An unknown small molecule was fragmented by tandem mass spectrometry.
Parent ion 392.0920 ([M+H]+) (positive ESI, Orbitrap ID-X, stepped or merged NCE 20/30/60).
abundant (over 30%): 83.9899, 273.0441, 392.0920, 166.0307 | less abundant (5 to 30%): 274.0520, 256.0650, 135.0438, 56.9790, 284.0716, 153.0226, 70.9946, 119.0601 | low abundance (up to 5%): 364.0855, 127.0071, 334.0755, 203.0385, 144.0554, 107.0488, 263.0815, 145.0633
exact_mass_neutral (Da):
391.0851
Formula, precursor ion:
C18H14N7O2S+
Product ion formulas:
284.0716 C12H10N7S+, 273.0441 C12H9N4O2S+, 166.0307 C6H6N4S+, 153.0226 C5H5N4S+, 135.0438 C8H7O2+
Looking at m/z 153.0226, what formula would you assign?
C5H5N4S+
Seeing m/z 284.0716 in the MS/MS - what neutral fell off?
C6H4O2
Formula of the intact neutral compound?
C18H13N7O2S
Unsaturation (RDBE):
16
Substructure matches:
benzene ring
Annotation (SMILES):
c1ccc2c(c1)OCC(c1nn3c(Cn4nnc5ccccc54)nnc3s1)O2
